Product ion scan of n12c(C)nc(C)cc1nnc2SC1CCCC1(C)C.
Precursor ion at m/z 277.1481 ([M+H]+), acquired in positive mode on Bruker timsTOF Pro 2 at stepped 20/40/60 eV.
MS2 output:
                 m/z    RelativeIntensity           Annotation
==============================================================
             82.0528                    3
             97.0767                    3
            107.0609                    4
            123.0797                    8
            140.0283                    3
            148.0750                   11              C7H8N4+
            181.0558                  100             C7H9N4S+
            277.1492                   14           C14H21N4S+
CCS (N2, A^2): 168.8
